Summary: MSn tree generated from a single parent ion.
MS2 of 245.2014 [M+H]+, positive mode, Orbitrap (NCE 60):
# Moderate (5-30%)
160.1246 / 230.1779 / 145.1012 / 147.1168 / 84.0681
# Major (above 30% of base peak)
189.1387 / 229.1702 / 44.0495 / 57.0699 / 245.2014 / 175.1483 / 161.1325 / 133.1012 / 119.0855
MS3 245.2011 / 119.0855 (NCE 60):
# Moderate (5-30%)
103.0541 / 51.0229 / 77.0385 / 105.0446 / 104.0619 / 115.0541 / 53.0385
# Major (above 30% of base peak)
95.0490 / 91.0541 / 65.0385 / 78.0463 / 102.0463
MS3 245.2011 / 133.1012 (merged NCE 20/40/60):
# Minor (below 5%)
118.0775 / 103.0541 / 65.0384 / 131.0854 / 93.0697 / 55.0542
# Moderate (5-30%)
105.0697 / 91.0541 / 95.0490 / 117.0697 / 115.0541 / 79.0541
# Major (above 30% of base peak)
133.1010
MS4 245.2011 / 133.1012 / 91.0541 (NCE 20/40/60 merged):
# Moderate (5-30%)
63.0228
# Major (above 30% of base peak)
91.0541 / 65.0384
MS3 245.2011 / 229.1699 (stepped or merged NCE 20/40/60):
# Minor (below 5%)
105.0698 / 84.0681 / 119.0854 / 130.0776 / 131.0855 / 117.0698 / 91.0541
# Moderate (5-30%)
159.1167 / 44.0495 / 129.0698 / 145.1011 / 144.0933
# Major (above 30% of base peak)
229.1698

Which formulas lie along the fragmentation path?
C16H25N2+, minus C7H14N2 gives C9H11+
C16H25N2+, minus CH4 gives C15H21N2+
1. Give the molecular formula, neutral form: C16H24N2
2. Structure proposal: C(C1=NCCN1)c1c(C)cc(C(C)(C)C)cc1C
3. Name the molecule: xylometazoline
